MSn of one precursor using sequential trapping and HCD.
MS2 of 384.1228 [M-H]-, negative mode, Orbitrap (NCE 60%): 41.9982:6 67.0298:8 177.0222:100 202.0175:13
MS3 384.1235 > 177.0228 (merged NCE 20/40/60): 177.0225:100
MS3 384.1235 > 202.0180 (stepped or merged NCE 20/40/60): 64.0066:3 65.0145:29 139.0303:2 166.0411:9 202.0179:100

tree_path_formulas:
C19H19ClN5O2- -(C10H13N3O2)-> C9H6ClN2-
C19H19ClN5O2- -(C9H14N2O2)-> C10H5ClN3-
formula	C19H20ClN5O2
smiles	O=C(NC1CC(Cn2ccnc2)CC1O)c1cn[nH]c1-c1ccc(Cl)cc1
